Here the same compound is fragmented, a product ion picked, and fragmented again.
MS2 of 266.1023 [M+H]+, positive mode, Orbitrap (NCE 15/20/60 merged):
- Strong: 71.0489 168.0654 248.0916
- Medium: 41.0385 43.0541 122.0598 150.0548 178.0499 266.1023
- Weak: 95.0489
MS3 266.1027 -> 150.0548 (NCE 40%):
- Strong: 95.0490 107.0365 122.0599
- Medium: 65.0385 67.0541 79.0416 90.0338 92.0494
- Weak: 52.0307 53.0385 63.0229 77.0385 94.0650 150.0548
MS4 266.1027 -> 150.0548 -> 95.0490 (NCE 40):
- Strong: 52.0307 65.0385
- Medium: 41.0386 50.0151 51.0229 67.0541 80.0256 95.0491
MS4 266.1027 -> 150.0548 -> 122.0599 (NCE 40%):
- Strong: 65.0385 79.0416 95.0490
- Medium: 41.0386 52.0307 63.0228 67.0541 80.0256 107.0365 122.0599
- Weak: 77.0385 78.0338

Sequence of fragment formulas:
C13H16NO5+ -(C5H8O3)-> C8H8NO2+ -(C2HNO)-> C6H7O+
C13H16NO5+ -(C5H8O3)-> C8H8NO2+ -(CO)-> C7H8NO+
Formula	C13H15NO5
Smiles	COc1ccc(NC(=O)C2CCCO2)c(C(=O)O)c1
Name	5-methoxy-2-[(2S)-oxolane-2-amido]benzoic acid
